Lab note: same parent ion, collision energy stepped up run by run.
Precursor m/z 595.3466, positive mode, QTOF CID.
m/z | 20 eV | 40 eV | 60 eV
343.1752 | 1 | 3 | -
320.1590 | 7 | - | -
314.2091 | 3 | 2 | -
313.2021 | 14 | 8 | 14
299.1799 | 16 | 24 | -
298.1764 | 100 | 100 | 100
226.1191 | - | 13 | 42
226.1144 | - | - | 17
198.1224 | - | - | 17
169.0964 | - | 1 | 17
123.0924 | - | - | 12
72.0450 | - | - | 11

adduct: [2M+H]+
fragments: 298.1764 C14H24N3O4+, 226.1191 C10H16N3O3+, 198.1224 C9H16N3O2+, 169.0964 C8H13N2O2+, 123.0924 C7H11N2+, 72.0450 C3H6NO+
formula: C14H23N3O4
smiles: n1nc(COC2CN(C(=O)C(O)C(C)C)C2)oc1C(C)C
